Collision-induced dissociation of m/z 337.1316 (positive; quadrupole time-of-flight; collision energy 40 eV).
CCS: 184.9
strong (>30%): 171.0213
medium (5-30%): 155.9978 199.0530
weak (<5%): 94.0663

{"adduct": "[M+H]+", "candidate_formulas": "C17H21ClN2O3 (+0.8 ppm), C18H16N4O3 (+6.2 ppm), C14H25ClN2O3S (-9.3 ppm); 63 CHNOPSFCl formulas within 10 ppm", "formula": "C17H21ClN2O3", "fragments": "199.0530 C10H12ClO2+, 171.0213 C8H8ClO2+, 155.9978 C7H5ClO2+", "smiles": "CCOc1c(Cl)cc(CNC(=O)C2(C#N)CCCC2)cc1OC"}
